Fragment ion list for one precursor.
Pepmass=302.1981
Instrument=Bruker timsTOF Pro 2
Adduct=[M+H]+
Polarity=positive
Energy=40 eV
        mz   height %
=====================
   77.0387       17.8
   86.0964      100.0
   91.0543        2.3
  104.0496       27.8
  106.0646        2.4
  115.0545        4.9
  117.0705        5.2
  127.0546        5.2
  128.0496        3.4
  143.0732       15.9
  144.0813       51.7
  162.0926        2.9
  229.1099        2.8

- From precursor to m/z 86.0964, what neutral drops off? C11H12N4O
- Neutral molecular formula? C16H23N5O
- Groups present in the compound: amide; tertiary amine; benzene ring
- Known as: 2-[methyl(propan-2-yl)amino]-N-[1-(1-phenyl-1H-1,2,3-triazol-4-yl)ethyl]acetamide
- Which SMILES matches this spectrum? CC(C)N(C)CC(=O)NC(C)c1cn(-c2ccccc2)nn1
